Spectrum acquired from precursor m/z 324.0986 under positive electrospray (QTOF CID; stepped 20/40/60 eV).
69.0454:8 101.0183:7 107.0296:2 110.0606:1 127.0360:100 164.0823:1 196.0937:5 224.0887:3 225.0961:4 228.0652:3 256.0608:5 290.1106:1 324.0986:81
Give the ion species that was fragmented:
[M+H]+
Elemental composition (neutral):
C15H15F2N3OS
Determine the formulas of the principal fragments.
256.0608 C12H12F2NOS+, 225.0961 C12H13F2NO+, 196.0937 C11H12F2N+, 127.0360 C7H5F2+, 69.0454 C3H5N2+
Functional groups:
lactam, thioether, benzene ring, imidazole, aryl fluoride
Putative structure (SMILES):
O=C1C(Sc2ncc[nH]2)CCCN1Cc1ccc(F)cc1F
